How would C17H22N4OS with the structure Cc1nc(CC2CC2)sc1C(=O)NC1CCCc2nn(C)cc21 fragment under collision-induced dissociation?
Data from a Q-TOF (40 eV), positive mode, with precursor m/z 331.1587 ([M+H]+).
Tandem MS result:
major, > 30 % at m/z 135.0925.
moderate, 5–30 % at m/z 94.0654 152.0537 155.0279 156.0358 180.0487 197.0747.
minor, ≤ 5 % at m/z 108.0814 112.0223 120.0689 127.0331 154.0695.
CCS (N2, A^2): 190.1
